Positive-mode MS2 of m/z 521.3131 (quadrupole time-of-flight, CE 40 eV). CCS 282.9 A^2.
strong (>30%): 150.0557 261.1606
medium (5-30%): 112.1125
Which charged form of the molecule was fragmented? [2M+H]+. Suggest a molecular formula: C15H20N2O2. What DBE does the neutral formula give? 7. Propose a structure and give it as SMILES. Cc1cc(C)c(C(=O)N2CC3CCCC3C2)c(=O)[nH]1.
